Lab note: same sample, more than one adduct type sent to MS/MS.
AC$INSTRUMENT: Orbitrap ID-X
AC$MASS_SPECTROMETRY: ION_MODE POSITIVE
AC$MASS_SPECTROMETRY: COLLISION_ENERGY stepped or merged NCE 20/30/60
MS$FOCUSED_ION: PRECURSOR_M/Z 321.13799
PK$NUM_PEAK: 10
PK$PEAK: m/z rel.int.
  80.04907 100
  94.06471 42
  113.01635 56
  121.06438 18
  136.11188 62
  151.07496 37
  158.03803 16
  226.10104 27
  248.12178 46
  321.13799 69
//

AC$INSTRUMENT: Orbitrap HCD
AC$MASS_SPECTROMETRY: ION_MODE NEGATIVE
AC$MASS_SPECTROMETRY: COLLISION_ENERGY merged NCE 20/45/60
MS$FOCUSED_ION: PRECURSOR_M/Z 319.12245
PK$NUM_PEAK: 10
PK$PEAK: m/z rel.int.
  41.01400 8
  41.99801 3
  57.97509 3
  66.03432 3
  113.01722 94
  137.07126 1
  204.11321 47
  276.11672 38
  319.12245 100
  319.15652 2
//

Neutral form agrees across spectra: 320.1307 from 321.13799 as [M+H]+, 320.1297 from 319.12245 as [M-H]-.
Q: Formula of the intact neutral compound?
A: C15H20N4O2S
Q: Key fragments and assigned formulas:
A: from the [M-H]- precursor, 276.11672 C14H18N3OS-, 113.01722 C4H5N2S-, 41.99801 CNO-
Q: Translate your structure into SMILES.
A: c1(NC(=O)C(CC(C)C)n2cccc2)nc(CC(N)=O)cs1
